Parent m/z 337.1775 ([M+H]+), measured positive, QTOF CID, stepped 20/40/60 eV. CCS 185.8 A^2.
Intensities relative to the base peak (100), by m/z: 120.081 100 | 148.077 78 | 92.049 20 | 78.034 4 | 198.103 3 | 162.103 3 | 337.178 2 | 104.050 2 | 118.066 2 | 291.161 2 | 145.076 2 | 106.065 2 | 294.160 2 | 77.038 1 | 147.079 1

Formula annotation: C18H20N6O. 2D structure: Cc1ccc(NC(=O)CCCc2ccccn2)cc1-n1nnnc1C.
